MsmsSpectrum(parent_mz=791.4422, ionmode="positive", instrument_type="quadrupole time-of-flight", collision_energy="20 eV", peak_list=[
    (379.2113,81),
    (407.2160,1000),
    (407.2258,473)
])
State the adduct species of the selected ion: [2M+Na]+
Give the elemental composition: C20H28N6O2
Hydrogen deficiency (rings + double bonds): 10
Output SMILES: CC(NC(=O)Cn1nnc(-c2ccccc2)n1)C1(N2CCOCC2)CCCC1
